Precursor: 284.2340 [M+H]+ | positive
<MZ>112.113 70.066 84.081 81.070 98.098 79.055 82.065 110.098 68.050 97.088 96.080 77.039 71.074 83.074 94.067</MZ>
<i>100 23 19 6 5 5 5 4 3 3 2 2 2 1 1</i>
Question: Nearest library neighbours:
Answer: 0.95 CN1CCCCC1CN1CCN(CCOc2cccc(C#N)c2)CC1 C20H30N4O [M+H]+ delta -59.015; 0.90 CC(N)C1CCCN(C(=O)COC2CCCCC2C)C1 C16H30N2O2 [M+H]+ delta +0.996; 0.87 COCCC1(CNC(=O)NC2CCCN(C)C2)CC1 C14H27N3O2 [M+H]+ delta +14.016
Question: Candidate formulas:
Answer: C15H29N3O2 (+2.6 ppm), C8H26FN9O (+8.1 ppm)
Question: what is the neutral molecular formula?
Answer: C15H29N3O2
Question: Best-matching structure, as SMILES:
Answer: CN1CCCCC1CN1CCN(C(=O)C(C)(C)O)CC1
Question: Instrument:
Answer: Bruker timsTOF Pro 2
Question: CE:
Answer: 60 eV
Question: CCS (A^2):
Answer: 163.6
